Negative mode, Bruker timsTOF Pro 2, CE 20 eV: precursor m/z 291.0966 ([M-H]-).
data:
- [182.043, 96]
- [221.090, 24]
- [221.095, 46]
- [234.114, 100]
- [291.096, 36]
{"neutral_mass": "292.1035", "candidate_formulas": "C12H15F3N2O3 (+1.4 ppm), C10H17F5N2S (+2.1 ppm), C8H14F2N8S (+2.9 ppm), C11H21N2O3PS (+9.7 ppm); 38 CHNOPSFCl formulas within 10 ppm", "formula": "C12H15F3N2O3", "precursor_ion": "C12H14F3N2O3-", "fragments": "221.095 C11H13N2O3-; 182.043 C6H7F3NO2-", "groups": "amide, alcohol, trifluoromethyl", "smiles": "O=C(NC(CC)C(O)C(F)(F)F)c1cc(C2CC2)no1"}
